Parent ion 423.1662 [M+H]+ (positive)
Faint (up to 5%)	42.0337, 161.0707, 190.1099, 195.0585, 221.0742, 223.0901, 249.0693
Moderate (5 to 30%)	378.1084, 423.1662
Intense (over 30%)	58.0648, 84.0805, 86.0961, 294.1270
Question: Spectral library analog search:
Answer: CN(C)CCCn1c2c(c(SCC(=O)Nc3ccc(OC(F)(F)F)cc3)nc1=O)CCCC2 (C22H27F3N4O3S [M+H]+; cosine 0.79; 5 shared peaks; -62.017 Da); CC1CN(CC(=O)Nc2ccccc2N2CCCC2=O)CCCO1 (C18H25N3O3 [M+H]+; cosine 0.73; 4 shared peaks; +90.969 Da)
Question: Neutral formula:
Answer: C20H24F2N4O2S
Question: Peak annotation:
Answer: 378.1084 C18H18F2N3O2S+; 294.1270 C14H20N3O2S+; 223.0901 C11H15N2OS+; 221.0742 C11H13N2OS+; 195.0585 C9H11N2OS+; 86.0961 C5H12N+; 84.0805 C5H10N+; 58.0648 C3H8N+
Question: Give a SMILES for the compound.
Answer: CN(C)CCCn1c2c(c(SCC(=O)Nc3ccc(F)cc3F)nc1=O)CCC2
Question: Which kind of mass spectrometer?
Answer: Orbitrap ID-X
Question: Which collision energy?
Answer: NCE 20/30/60 merged
